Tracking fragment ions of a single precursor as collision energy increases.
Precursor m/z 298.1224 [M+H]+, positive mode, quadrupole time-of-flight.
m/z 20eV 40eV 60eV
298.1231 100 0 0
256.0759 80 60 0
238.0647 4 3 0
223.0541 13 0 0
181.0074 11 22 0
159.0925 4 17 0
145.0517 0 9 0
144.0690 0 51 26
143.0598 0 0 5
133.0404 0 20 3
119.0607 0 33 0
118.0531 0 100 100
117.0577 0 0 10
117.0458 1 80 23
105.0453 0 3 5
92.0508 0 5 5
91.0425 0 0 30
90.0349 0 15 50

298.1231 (C13H20N3O3S+) is most intense at low collision energy but is overtaken by 118.0531 (C7H6N2+) at high collision energy.
Assigned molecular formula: C13H19N3O3S
Best-matching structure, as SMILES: CC(O)CNS(=O)(=O)c1ccc2c(cnn2C(C)C)c1
